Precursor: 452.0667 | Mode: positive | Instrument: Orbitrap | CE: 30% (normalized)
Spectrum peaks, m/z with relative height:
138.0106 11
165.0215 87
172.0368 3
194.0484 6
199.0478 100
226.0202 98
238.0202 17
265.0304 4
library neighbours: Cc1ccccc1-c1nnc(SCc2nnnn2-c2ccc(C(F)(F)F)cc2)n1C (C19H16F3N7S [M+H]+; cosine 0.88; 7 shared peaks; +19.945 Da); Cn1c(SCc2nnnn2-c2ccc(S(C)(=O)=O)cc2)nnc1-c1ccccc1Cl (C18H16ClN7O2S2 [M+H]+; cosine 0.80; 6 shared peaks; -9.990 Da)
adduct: [M+H]+
formula: C18H13ClF3N7S
fragments: 238.0202 C10H9ClN3S+, 226.0202 C9H9ClN3S+, 194.0484 C9H9ClN3+
smiles: Cn1c(SCc2nnnn2-c2ccc(C(F)(F)F)cc2)nnc1-c1ccccc1Cl
